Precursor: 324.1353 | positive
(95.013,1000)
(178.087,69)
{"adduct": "[M+H]+", "formula": "C18H17N3O3", "smiles": "c1(-c2noc(C3CCCCN3C(=O)c3ccoc3)n2)ccccc1", "instrument": "Bruker timsTOF Pro 2", "collision_energy": "40 eV"}
